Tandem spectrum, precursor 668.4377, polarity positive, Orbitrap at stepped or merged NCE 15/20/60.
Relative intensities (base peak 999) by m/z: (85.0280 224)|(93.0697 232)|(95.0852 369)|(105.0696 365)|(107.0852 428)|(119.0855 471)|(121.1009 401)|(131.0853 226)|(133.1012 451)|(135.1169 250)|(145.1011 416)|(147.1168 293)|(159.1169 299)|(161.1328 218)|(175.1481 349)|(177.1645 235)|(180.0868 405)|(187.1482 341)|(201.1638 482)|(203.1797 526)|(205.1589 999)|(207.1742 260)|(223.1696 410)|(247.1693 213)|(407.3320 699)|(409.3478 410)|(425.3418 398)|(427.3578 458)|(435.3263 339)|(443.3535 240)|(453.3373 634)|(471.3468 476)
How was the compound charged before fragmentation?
[M+NH4]+
Molecular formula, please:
C36H58O10
Which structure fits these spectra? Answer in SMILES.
CC1(C)CCC2(C(=O)OC3OC(CO)C(O)C(O)C3O)CCC3(C)C(=CCC4C5(C)CC(O)C(O)C(C)(C)C5CCC43C)C2C1O
Name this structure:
Arjunetin
